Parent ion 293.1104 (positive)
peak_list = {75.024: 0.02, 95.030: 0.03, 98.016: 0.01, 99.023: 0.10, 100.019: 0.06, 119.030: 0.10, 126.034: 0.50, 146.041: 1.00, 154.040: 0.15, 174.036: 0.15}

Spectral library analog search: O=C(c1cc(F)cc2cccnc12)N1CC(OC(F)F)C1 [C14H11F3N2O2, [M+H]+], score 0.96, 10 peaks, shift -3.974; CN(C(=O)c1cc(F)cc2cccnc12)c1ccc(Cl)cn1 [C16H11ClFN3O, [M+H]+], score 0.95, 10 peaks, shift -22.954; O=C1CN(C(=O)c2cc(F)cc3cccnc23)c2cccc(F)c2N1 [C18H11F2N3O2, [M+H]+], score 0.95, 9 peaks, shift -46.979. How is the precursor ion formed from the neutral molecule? [M+H]+. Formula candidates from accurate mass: C15H14F2N2O2 (+2.7 ppm), C14H19ClF2O2 (-3.6 ppm), C10H14F6N2O (+7.2 ppm); 37 CHNOPSFCl formulas within 10 ppm. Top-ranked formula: C15H14F2N2O2. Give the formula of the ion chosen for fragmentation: C15H15F2N2O2+. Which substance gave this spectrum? 6-fluoro-8-[2-(fluoromethyl)morpholine-4-carbonyl]quinoline. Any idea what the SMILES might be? O=C(c1cc(F)cc2cccnc12)N1CCOC(CF)C1. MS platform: Bruker timsTOF Pro 2. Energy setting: 60 eV. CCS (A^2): 161.2.
